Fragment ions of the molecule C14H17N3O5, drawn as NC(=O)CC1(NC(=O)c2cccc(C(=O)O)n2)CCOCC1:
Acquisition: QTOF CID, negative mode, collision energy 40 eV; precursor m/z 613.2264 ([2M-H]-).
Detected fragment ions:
strong (>30%): 262.1198 306.1096
medium (5-30%): 110.0624 121.0410 140.0719
weak (<5%): 140.0682
CCS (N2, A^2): 236.3
